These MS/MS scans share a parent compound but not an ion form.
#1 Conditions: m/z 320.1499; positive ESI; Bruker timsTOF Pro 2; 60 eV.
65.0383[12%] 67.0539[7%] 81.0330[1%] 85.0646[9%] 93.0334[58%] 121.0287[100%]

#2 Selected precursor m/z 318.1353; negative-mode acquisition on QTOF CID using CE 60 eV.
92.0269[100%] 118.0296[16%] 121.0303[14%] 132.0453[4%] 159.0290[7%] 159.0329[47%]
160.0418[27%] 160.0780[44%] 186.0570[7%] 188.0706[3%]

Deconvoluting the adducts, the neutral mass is 319.1426 from 320.1499 as [M+H]+; 319.1426 from 318.1353 as [M-H]-.
FORMULA: C17H21NO5
FRAGMENTS: from the [M-H]- precursor, 160.0780 C10H10NO-, 160.0418 C9H6NO2-, 159.0329 C9H5NO2-, 118.0296 C7H4NO-, 92.0269 C6H4O-
SMILES: O=C(O)C1CCCN1C(=O)c1ccc(OCC2CCCO2)cc1
